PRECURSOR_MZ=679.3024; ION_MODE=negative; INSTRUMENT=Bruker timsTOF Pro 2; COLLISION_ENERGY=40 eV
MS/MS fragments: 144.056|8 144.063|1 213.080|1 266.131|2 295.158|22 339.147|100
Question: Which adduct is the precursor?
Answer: [2M-H]-
Question: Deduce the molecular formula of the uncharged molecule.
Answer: C18H20N4O3
Question: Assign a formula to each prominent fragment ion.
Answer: 339.147 C18H19N4O3-, 295.158 C17H19N4O-, 144.056 C8H6N3-
Question: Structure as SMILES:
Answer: O=C(O)C1CC2CCCCC2N1C(=O)c1ccc(-n2cncn2)cc1
